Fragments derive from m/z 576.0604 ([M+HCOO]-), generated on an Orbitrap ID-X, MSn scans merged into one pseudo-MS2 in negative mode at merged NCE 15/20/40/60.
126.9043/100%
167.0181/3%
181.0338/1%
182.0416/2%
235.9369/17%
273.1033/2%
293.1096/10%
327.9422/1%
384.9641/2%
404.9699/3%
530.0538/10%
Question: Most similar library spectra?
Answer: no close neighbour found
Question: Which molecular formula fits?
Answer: C21H21F3IN3O2
Question: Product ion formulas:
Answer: 530.0538 C21H20F3IN3O2-, 235.9369 C6H4FIN-, 126.9043 I-
Question: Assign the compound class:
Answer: Benzene and substituted derivatives / Benzoic acids and derivatives
Question: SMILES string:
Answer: O=C(c1ccc(F)c(F)c1Nc1ccc(I)cc1F)N1CC(O)(C2CCCCN2)C1
Question: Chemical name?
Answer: Cobimetinib
